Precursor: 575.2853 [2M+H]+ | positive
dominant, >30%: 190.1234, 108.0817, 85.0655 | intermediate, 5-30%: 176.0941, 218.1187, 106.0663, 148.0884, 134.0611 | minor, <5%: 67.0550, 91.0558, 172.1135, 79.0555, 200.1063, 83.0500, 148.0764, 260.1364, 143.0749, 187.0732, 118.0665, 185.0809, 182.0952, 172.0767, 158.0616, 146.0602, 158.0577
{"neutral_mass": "287.1382", "formula": "C14H17N5O2", "rdbe": "9", "groups": "amide; benzene ring", "smiles": "CC1CCC(C(=O)Nc2cccc(Cc3nn[nH]n3)c2)O1", "instrument": "Bruker timsTOF Pro 2", "collision_energy": "60 eV", "ccs": "291.0"}
